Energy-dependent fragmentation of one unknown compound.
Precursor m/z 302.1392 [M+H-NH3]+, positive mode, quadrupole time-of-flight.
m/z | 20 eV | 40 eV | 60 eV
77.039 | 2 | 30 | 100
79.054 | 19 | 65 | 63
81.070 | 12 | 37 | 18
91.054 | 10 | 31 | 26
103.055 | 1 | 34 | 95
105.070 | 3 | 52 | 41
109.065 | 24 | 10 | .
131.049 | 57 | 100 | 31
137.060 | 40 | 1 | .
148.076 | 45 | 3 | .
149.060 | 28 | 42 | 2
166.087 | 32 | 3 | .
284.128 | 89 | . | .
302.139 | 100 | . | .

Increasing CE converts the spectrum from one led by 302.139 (C17H20NO4+) to one led by 77.039 (C6H5+).
Product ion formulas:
284.128 C17H18NO3+; 166.087 C9H12NO2+; 148.076 C9H10NO+; 137.060 C8H9O2+; 131.049 C9H7O+; 105.070 C8H9+; 103.055 C8H7+; 91.054 C7H7+
Composition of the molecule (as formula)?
C17H22N2O4
Predicted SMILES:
CN(CC(=O)O)C1CN(C(=O)C2CC2c2ccccc2)CC1O
